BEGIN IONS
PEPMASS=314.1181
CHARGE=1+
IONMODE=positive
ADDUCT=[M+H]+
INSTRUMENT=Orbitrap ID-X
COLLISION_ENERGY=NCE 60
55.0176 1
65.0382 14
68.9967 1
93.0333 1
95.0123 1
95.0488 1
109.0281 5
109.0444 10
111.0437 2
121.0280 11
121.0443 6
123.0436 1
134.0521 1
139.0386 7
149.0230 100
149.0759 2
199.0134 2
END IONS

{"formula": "C18H16FNO3", "rdbe": "11", "smiles": "O=C(NCC1(c2ccc(F)cc2)CC1)c1ccc2c(c1)OCO2"}
